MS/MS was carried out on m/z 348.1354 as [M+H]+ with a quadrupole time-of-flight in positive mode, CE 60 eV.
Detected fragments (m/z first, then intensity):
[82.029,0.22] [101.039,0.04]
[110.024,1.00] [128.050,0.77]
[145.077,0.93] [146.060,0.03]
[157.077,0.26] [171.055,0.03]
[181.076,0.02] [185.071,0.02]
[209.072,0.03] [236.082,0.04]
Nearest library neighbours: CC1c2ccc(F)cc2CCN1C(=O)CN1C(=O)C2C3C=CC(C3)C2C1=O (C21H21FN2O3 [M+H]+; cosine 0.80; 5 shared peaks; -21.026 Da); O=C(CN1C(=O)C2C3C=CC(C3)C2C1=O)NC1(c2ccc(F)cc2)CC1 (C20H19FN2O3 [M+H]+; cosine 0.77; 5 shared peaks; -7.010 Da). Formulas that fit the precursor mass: C10H18FN9O2S (-2.0 ppm), C20H17N3O3 (+3.3 ppm), C12H18F5N3O3 (+3.7 ppm), C12H22ClN7OS (-4.0 ppm); 75 CHNOPSFCl formulas within 10 ppm. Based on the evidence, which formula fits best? C20H17N3O3. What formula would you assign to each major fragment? 236.082 C14H10N3O+, 157.077 C10H9N2+, 146.060 C9H8NO+, 145.077 C9H9N2+, 128.050 C9H6N+, 110.024 C5H4NO2+, 101.039 C8H5+, 82.029 C4H4NO+. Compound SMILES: O=C(CN1C(=O)C2C3C=CC(C3)C2C1=O)Nc1ccc2ccccc2n1.
